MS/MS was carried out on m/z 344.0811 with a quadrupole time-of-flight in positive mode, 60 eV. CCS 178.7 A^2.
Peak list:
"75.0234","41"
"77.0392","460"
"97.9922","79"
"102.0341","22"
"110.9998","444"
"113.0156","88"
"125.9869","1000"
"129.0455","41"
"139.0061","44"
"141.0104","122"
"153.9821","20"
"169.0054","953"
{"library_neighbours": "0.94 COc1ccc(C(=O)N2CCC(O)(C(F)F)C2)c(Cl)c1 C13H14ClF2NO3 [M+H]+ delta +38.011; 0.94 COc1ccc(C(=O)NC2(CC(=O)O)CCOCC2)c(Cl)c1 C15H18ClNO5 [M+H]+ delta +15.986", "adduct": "[M+H]+", "neutral_mass": "343.0724", "candidate_formulas": "C9H18ClF4N3O2S (-1.8 ppm), C14H17NO7S (+3.6 ppm), C17H14ClN3O3 (+4.2 ppm), C8H15F5N3O4P (+5.2 ppm), C11H15F2NO9 (+6.8 ppm); 88 CHNOPSFCl formulas within 10 ppm", "formula": "C17H14ClN3O3", "fragments": "169.0054 C8H6ClO2+; 141.0104 C7H6ClO+; 129.0455 C8H5N2+; 113.0156 C6H6Cl+; 110.9998 C6H4Cl+; 97.9922 C5H3Cl+; 77.0392 C6H5+; 75.0234 C6H3+", "groups": "ester; methoxy; benzene ring; pyrimidine; aryl chloride", "smiles": "COc1ccc(C(=O)OCc2nc(N)c3ccccc3n2)c(Cl)c1"}
